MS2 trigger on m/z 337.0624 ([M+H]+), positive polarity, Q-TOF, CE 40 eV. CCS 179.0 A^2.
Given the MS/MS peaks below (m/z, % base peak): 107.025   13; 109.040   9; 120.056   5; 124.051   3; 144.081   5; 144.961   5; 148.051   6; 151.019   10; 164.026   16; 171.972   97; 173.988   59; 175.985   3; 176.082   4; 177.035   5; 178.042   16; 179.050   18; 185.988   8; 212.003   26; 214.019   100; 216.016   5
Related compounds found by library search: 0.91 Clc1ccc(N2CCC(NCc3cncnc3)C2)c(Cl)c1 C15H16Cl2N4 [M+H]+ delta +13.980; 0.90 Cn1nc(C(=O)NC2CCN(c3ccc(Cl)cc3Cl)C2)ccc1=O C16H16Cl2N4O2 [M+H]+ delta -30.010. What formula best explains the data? C15H14Cl2N4O. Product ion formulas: 214.019 C10H10Cl2N+; 212.003 C10H8Cl2N+; 173.988 C7H6Cl2N+; 171.972 C7H4Cl2N+; 164.026 C9H7ClN+. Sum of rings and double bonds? 10. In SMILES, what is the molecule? O=C(NC1CCN(c2ccc(Cl)cc2Cl)C1)c1ccnnc1.
